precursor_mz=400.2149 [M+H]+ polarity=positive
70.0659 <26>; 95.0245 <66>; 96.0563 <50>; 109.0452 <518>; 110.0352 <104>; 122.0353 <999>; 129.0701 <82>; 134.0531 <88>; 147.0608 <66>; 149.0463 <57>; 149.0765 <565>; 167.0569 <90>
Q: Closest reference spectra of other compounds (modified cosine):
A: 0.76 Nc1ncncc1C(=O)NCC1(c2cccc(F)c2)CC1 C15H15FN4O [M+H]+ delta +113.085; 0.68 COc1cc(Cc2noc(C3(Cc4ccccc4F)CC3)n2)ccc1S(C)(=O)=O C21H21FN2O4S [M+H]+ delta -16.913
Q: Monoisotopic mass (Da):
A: 399.2071
Q: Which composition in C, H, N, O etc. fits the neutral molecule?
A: C21H26FN5O2
Q: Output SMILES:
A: O=C(Cn1cc(NC(=O)N2CCCC2c2ccc(F)cc2)cn1)NC1CCCC1
Q: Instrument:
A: Bruker timsTOF Pro 2
Q: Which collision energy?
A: 60 eV
Q: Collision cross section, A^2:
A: 208.5
